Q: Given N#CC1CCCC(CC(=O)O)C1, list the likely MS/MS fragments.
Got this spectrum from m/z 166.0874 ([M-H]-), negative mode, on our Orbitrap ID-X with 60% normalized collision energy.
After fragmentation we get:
[
120.081 | 100 C8H10N-
118.066 | 41 C8H8N-
92.050 | 81 C6H6N-
66.034 | 34
]
